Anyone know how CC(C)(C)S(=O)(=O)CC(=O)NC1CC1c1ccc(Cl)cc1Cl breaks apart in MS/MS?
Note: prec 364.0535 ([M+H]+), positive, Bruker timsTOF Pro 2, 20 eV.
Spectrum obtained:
over 30% | 244.0296 [C11H12Cl2NO+]; 307.9914 [C11H12Cl2NO3S+]
5 to 30% | 184.9927 [C9H7Cl2+]; 158.9771 [C7H5Cl2+]; 200.0032 [C9H8Cl2N+]; 202.0187 [C9H10Cl2N+]; 243.0216
up to 5% | 289.9807 [C11H10Cl2NO2S+]; 208.0529 [C11H11ClNO+]; 182.9770 [C9H5Cl2+]
